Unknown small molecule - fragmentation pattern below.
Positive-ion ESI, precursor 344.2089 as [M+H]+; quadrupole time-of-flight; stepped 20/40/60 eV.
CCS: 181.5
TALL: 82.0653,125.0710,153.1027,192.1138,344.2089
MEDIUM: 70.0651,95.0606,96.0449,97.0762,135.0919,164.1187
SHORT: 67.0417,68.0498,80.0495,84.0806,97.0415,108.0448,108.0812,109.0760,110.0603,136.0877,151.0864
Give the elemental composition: C18H25N5O2. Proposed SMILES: CN(C)Cc1cc(OC2CCN(Cc3nc(C4CC4)no3)C2)ccn1. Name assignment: {[4-({1-[(3-cyclopropyl-1,2,4-oxadiazol-5-yl)methyl]pyrrolidin-3-yl}oxy)pyridin-2-yl]methyl}dimethylamine.
